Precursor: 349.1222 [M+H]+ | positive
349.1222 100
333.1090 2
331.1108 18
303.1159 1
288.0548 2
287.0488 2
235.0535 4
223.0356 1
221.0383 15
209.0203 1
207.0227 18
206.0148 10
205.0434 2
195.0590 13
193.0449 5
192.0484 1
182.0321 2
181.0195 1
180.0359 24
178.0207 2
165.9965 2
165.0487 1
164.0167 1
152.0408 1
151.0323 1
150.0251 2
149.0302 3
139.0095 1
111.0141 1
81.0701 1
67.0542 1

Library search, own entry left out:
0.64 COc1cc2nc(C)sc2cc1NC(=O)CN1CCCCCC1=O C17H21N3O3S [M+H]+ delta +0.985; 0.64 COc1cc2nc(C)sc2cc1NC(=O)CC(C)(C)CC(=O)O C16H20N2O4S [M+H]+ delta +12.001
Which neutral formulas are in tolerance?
C12H23F2O7P (-0.1 ppm), C9H22ClFN6O3S (+0.7 ppm), C17H20N2O4S (+1.6 ppm), C16H23F2O2PS (+7.1 ppm); 93 CHNOPSFCl formulas within 10 ppm
Best-fit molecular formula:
C17H20N2O4S
Tentative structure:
COc1cc2nc(C)sc2cc1NC(=O)CC1(C(=O)O)CCCC1
MS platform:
Bruker timsTOF Pro 2
Energy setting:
stepped 20/40/60 eV
CCS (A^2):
185.6
